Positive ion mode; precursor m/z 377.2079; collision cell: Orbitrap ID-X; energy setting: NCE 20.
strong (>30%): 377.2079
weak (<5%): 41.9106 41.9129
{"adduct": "[M+H]+", "formula": "C21H24N6O"}
